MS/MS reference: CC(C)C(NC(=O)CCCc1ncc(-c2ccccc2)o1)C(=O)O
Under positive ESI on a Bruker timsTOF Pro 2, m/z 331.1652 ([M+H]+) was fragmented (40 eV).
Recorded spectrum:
77.0389:8% [C6H5+] / 91.0554:3% / 103.0550:4% / 105.0344:100% / 118.0662:2% [C8H8N+] / 129.0709:14% / 131.0861:3% / 143.0739:3% [C10H9N+] / 158.0610:4% [C10H8NO+] / 158.0974:14% [C11H12N+] / 168.0818:3% [C12H10N+] / 186.0923:87% [C12H12NO+] / 214.0867:76% [C13H12NO2+]
